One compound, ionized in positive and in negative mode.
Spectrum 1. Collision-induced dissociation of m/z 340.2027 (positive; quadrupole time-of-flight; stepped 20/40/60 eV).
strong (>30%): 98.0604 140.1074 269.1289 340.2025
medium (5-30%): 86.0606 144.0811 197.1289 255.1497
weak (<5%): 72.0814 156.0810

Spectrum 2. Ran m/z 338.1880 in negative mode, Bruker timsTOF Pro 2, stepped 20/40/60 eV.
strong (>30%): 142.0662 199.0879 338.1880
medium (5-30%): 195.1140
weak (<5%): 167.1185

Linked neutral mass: 339.1954 from 340.2027 as [M+H]+; 339.1953 from 338.1880 as [M-H]-
Provide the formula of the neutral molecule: C20H25N3O2. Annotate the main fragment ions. from the [M-H]- precursor, 199.0879 C12H11N2O-; 195.1140 C10H15N2O2-; 142.0662 C10H8N-. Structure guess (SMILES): CC(C)C1NCCC1C(=O)NCC(=O)Nc1cccc2ccccc12.
